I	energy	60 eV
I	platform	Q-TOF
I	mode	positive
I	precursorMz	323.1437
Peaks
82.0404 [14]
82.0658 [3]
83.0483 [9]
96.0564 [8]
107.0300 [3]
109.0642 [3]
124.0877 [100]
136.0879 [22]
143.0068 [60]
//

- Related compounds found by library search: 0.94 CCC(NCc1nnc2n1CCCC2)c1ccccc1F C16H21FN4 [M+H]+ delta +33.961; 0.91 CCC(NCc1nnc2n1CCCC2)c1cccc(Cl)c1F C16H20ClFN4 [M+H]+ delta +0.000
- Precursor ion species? [M+H]+
- Neutral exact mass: 322.1361
- What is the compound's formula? C16H20ClFN4
- Main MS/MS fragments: 124.0877 C6H10N3+; 109.0642 C5H7N3+; 96.0564 C4H6N3+; 83.0483 C3H5N3+; 82.0404 C3H4N3+
- Proper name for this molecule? [2-(3-chloro-2-fluorophenyl)propan-2-yl]({5H,6H,7H,8H-[1,2,4]triazolo[4,3-a]pyridin-3-yl}methyl)amine
- Can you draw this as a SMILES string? CC(C)(NCc1nnc2n1CCCC2)c1cccc(Cl)c1F
